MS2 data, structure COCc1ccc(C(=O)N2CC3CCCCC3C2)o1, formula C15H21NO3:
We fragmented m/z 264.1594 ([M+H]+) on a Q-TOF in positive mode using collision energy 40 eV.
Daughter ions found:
139.040,100% "C7H7O3+" | 81.034,80% "C5H5O+" | 111.044,67% "C6H7O2+" | 204.139,50% "C13H18NO+" | 109.102,15% "C8H13+" | 124.113,12% "C8H14N+" | 108.045,12% "C6H6NO+" | 232.133,11% "C14H18NO2+" | 67.054,11% "C5H7+" | 95.086,11% "C7H11+" | 233.140,10% "C14H19NO2+"
